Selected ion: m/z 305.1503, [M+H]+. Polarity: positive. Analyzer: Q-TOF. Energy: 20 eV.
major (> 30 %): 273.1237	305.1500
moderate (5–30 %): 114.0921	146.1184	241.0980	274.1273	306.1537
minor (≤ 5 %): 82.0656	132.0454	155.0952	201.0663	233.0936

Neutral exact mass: 304.1423. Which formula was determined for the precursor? C16H21N2O4+. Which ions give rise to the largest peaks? 273.1237 C15H17N2O3+, 241.0980 C14H13N2O2+, 146.1184 C7H16NO2+, 114.0921 C6H12NO+, 82.0656 C5H8N+. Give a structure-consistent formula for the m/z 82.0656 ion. C5H8N+. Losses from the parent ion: CH4O (methanol) to 273.1237. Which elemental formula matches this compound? C16H20N2O4. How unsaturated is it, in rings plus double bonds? 8. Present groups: amide, methoxy, benzene ring, pyrrolidine. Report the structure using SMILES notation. O=C(Cc1noc2ccccc12)N1CC(OC)CC1COC.
